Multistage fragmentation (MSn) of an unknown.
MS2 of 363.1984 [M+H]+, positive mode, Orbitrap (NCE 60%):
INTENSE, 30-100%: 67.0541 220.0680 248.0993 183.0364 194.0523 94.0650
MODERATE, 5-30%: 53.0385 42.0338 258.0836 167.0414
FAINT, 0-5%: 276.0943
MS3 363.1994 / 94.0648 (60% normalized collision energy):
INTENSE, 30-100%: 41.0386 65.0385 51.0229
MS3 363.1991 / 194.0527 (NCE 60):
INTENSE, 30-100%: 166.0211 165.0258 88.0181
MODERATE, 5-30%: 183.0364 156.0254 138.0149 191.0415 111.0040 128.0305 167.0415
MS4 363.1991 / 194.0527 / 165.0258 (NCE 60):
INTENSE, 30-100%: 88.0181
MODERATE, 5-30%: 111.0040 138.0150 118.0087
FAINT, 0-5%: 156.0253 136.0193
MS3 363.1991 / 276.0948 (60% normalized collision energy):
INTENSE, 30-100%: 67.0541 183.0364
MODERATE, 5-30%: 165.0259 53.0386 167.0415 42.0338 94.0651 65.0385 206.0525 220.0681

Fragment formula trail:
C19H25F2N4O+, minus C13H17F2N3O gives C6H8N+
C19H25F2N4O+, minus C10H19NO gives C9H6F2N3+, minus CH3N gives C8H3F2N2+
C19H25F2N4O+, minus C5H13N gives C14H12F2N3O+
{"formula": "C19H24F2N4O", "smiles": "CCCC(C)NC(=O)C1CCCN(c2cnc3cc(F)c(F)cc3n2)C1"}
